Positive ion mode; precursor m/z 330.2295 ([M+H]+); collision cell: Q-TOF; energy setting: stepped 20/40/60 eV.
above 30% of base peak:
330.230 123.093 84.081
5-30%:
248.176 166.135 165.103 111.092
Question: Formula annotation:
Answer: C18H27N5O
Question: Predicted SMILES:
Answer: Cn1nc(C)c(CCC(=O)N2CCCC(n3cc(C)cn3)C2)c1C
